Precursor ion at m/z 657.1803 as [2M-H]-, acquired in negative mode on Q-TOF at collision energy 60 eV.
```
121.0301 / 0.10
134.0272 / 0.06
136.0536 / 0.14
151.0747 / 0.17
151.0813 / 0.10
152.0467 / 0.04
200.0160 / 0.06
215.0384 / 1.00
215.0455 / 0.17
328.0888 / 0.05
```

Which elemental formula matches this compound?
C14H19NO6S
Key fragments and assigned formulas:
215.0384 C9H11O4S-, 151.0747 C9H11O2-, 136.0536 C8H8O2-, 134.0272 C4H8NO2S-
Write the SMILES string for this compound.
COc1cc(C)c(S(=O)(=O)N2CCCC2C(=O)O)cc1OC
